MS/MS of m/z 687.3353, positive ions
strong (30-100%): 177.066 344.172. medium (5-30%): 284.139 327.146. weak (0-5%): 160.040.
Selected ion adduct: [2M+H]+. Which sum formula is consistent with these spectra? C17H21N5O3. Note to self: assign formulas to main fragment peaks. 344.172 C17H22N5O3+, 284.139 C16H18N3O2+, 177.066 C9H9N2O2+. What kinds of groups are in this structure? amide; urea; benzene ring; piperidine. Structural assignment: Cc1noc(C2CCN(C(=O)c3ccc(CNC(N)=O)cc3)CC2)n1. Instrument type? Bruker timsTOF Pro 2. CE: 40 eV. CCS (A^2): 256.6.
